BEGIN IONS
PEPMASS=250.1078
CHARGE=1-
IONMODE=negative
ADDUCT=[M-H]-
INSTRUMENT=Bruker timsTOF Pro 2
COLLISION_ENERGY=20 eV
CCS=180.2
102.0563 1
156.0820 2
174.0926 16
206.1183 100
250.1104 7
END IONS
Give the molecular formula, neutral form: C13H17NO4
What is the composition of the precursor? C13H16NO4-
What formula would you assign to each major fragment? 206.1183 C12H16NO2-, 174.0926 C11H12NO-
Structure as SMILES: COCCC(=O)Nc1cc(C(=O)O)c(C)cc1C
